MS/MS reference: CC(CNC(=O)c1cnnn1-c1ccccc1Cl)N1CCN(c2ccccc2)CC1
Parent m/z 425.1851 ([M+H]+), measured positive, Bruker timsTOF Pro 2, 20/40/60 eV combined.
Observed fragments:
425.186[100.0] C22H26ClN6O+
246.161[41.8]
235.064[44.5]
203.155[13.5] C13H19N2+
189.140[16.8]
178.006[99.3]
150.012[24.2]
120.082[24.2] C8H10N+
CCS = 197.3
